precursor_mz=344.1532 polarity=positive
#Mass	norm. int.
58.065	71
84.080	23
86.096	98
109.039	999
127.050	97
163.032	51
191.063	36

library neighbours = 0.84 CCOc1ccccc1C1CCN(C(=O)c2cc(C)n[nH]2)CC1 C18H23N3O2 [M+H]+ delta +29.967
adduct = [M+H]+
neutral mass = 343.1467
candidate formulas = C11H24Cl2FN7 (+1.4 ppm), C17H21N5OS (-2.2 ppm), C17H27ClNO2P (-2.5 ppm), C17H18FN5O2 (+4.3 ppm); 24 CHNOPSFCl formulas within 5 ppm
formula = C17H21N5OS
smiles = c1cc(C(=O)N(CCCN(C)C)c2nc3ccccc3s2)nn1C
instrument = Orbitrap ID-X
collision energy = NCE 60%
